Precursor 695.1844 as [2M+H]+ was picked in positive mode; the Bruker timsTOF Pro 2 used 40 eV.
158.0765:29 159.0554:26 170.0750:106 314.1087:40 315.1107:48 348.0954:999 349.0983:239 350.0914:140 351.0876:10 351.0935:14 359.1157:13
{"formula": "C15H17N5OS2", "rdbe": "10", "groups": "thioether; benzene ring", "smiles": "CC(C)CNc1nnc(SCc2nnc(-c3ccccc3)o2)s1"}
